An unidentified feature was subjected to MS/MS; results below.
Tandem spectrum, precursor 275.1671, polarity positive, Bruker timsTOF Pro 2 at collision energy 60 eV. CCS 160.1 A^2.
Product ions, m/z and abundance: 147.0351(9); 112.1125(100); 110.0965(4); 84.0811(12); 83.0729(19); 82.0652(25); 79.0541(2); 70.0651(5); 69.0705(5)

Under [M+H]+, neutral M equals 275.1671 - 1.0073 = 274.1598 Da.
7 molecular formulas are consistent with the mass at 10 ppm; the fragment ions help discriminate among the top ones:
C15H19FN4 +1.6 ppm, 100%
C12H20F2N4O -2.5 ppm, 95%
C10H22N6OS +8.2 ppm, 100%
Coverage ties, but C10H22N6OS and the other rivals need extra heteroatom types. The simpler C15H19FN4 is right (+1.6 ppm; RDBE 8).
Fragment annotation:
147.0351 C8H4FN2+, loss of C7H16N2
112.1125 C7H14N+, loss of C8H6FN3
84.0811 C5H10N+, loss of C10H10FN3; tetrahydropyridinium (piperidine type)
83.0729 C5H9N+, loss of C10H11FN3
82.0652 C5H8N+, loss of C10H12FN3
Structural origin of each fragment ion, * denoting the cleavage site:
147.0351 *c1ncnc2cccc(F)c12
112.1125 *CC1CCN(C)CC1
83.0729 *C1CCN(*)CC1
82.0652 *C1CCN(*)CC1
These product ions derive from CN1CCC(CNc2ncnc3cccc(F)c23)CC1, molecular formula C15H19FN4.
Isomers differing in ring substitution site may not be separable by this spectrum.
